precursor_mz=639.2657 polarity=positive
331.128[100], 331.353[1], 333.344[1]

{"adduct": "[2M+Na]+", "formula": "C16H16N6O", "fragments": "331.128 C16H16N6NaO+", "instrument": "Bruker timsTOF Pro 2", "collision_energy": "20 eV", "ccs": "260.4"}
